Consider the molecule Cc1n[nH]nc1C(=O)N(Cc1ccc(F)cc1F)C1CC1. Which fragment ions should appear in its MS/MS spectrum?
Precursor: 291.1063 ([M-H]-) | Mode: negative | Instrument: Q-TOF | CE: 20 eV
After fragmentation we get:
160.057 [32]
163.031 [12]
188.053 [35]
202.055 [86]
215.098 [8]
216.059 [100]
225.083 [56]
228.072 [7]
243.094 [41]
253.090 [83]
271.100 [21]
291.106 [16]
CCS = 166.1
